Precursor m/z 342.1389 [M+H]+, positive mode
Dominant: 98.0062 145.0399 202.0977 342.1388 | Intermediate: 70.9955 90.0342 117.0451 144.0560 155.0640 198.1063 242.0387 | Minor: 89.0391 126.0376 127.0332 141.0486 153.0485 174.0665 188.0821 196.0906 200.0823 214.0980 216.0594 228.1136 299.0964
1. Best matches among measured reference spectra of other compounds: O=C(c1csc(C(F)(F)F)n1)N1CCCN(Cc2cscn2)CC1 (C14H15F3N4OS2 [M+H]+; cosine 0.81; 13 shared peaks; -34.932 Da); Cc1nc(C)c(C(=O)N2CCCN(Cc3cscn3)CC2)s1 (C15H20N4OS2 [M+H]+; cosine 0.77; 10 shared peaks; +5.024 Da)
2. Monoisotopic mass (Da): 341.1310
3. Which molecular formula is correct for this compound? C17H19N5OS
4. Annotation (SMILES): O=C(c1n[nH]c2ccccc12)N1CCCN(Cc2cscn2)CC1
5. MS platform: Bruker timsTOF Pro 2
6. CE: 20/40/60 eV combined
7. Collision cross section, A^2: 179.1
